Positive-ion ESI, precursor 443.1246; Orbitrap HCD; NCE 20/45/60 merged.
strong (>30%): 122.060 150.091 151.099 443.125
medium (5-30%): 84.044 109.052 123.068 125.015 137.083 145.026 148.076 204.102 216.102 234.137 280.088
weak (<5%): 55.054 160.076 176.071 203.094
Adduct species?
[M+H]+
Monoisotopic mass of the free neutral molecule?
442.1174
Formulas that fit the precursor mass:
C20H21F3N2O4S (-0.2 ppm), C13H21F2N6O7P (-0.9 ppm), C15H25ClFN4O6P (-2.5 ppm), C23H23FN2O2S2 (-2.7 ppm), C24H13F3N6 (+4.4 ppm); 161 CHNOPSFCl formulas within 5 ppm
MolecularFormula:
C20H21F3N2O4S
Molecular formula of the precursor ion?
C20H22F3N2O4S+
m/z 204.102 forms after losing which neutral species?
C8H8F3NO2S
Identify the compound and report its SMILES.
CCOc1ccc(N2CC(CNS(=O)(=O)c3ccccc3C(F)(F)F)CC2=O)cc1
